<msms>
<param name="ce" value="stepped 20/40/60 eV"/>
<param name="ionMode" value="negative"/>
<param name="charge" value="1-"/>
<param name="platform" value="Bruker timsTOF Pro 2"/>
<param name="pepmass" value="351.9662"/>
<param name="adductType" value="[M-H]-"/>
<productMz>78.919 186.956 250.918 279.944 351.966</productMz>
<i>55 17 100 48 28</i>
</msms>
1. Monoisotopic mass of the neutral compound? 352.9733
2. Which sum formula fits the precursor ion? C11H12BrFNO4S-
3. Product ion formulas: 279.944 C8H8BrFNO2S-, 250.918 C7H5BrFO2S-, 186.956 C7H5BrF-, 78.919 Br-
4. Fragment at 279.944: C8H8BrFNO2S-
5. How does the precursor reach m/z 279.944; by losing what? C3H4O2
6. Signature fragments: 78.919 = bromide
7. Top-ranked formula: C11H13BrFNO4S
8. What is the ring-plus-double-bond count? 5
9. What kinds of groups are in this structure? carboxylic acid; sulfonamide; benzene ring; aryl fluoride; aryl bromide
10. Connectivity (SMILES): Cc1cc(F)c(Br)cc1S(=O)(=O)N(C)C(C)C(=O)O
